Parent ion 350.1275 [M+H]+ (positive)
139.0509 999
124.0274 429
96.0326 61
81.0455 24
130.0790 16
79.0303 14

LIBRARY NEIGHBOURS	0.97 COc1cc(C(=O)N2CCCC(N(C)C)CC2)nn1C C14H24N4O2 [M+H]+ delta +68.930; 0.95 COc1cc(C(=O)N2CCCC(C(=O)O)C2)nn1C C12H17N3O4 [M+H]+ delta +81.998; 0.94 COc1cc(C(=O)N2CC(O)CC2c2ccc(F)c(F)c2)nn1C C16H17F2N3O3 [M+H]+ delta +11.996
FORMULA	C17H20ClN3O3
GROUPS	amide, alcohol, methoxy, benzene ring, pyrrolidine, pyrazole, aryl chloride
SMILES	COc1cc(C(=O)N2CC(CO)C(c3ccc(Cl)cc3)C2)nn1C
INSTRUMENT	Bruker timsTOF Pro 2
COLLISION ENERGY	60 eV
CCS	184.2
